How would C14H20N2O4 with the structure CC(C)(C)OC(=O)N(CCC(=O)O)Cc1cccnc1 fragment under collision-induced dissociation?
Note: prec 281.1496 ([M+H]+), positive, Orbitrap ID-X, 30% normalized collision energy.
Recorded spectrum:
strong (>30%): 225.0870 [C10H13N2O4+] 92.0491 [C6H6N+] 94.0647 [C6H8N+]
medium (5-30%): 181.0971 [C9H13N2O2+] 121.0759 [C7H9N2+] 207.0765 [C10H11N2O3+]
